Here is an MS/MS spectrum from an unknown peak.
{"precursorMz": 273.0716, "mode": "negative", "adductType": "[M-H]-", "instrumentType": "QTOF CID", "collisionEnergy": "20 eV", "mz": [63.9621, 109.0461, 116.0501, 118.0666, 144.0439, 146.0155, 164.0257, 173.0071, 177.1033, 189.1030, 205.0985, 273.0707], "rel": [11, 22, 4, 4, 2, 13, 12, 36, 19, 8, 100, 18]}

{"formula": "C11H15FN2O3S", "rdbe": "5", "smiles": "CCNC(=O)CNS(=O)(=O)Cc1ccccc1F"}
